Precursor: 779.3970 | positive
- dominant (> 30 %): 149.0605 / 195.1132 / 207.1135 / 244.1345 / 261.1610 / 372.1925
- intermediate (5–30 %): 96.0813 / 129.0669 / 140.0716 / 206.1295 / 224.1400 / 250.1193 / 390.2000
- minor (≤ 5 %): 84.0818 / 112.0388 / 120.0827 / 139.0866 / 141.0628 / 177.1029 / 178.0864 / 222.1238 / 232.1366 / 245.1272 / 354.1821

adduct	[2M+H]+
formula	C20H27N3O5
fragments	244.1345 C15H18NO2+; 195.1132 C10H15N2O2+; 149.0605 C9H9O2+
groups	amide, lactam, alcohol, piperidine, furan
smiles	O=C1NCCC1C(=O)NCC1(O)CCN(C(=O)c2occ3c2CCCC3)CC1
instrument	Bruker timsTOF Pro 2
collision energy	60 eV
ccs	277.2
